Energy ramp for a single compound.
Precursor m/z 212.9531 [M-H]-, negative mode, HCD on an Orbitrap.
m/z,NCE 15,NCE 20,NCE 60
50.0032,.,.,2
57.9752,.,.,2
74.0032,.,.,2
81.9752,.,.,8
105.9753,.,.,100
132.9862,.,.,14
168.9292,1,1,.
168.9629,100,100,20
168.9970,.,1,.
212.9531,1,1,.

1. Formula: C7H3ClN2O2S
2. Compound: 4-CHLOROTHIENO[2,3-D]PYRIMIDINE-6-CARBOXYLIC ACID
3. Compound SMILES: O=C(O)c1cc2c(Cl)ncnc2s1
